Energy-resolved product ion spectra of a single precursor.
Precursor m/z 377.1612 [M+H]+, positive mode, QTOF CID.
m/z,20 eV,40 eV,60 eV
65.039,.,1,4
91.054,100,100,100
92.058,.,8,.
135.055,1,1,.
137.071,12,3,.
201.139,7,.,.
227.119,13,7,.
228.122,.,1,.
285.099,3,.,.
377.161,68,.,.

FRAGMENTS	227.119 C14H15N2O+; 137.071 C7H9N2O+; 91.054 C7H7+
FORMULA	C21H20N4O3
SMILES	CC(C)c1c(C(=O)Nc2ccc3oc(=O)[nH]c3c2)cnn1Cc1ccccc1
